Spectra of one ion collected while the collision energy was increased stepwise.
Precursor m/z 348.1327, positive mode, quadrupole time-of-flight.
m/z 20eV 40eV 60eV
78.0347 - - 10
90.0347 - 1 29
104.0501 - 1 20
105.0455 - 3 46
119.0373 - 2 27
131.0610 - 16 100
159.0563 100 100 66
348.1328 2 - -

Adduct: [M+H]+
Formula: C18H16F3N3O
Smiles: Cc1nc(C(=O)N(C)Cc2cccc(C(F)(F)F)c2)c2ccccn12
